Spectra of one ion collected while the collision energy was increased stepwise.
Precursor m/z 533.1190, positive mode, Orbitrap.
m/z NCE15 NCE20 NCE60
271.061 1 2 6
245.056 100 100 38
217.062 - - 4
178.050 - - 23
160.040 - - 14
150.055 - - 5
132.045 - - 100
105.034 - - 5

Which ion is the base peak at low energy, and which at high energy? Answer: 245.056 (C12H9N2O4+) and 132.045 (C8H6NO+), respectively.
1. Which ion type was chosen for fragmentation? [M+H]+
2. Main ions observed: 245.056 C12H9N2O4+, 178.050 C9H8NO3+, 160.040 C9H6NO2+, 132.045 C8H6NO+
3. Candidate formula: C27H20N2O10
4. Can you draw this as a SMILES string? COc1ccc(C(=O)OC2C=COC=C3C=C4C(=O)N(C)C(=O)C(=O)N4C32)cc1Oc1cc(C=O)ccc1O
5. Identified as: Dethiosecoemestrin
6. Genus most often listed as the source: Aspergillus
